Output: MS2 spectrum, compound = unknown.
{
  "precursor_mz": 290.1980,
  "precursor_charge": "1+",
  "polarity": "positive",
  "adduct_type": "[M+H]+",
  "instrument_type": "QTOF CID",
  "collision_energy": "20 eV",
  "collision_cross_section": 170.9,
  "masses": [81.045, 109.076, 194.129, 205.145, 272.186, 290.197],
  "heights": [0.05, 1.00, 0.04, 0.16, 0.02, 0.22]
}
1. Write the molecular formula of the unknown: C15H23N5O
2. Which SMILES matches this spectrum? CCn1cc(CNC2CCOC2c2cnn(C)c2C)cn1
